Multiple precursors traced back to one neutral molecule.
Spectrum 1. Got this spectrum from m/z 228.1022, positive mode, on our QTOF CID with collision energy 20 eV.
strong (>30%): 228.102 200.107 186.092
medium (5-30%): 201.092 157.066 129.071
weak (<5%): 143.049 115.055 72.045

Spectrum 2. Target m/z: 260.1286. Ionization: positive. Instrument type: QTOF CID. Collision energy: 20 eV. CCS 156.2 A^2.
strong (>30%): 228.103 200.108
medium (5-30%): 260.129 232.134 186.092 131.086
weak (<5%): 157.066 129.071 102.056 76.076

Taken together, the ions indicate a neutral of 259.1211 from 228.1022 as [M+H-CH3OH]+, 259.1213 from 260.1286 as [M+H]+.
FORMULA	C15H17NO3
FRAGMENTS	from the [M+H-CH3OH]+ precursor, 201.092 C13H13O2+; 200.107 C13H14NO+; 186.092 C12H12NO+; 157.066 C11H9O+; 129.071 C10H9+
SMILES	COCCN1C(=O)CC2(CCc3ccccc32)C1=O
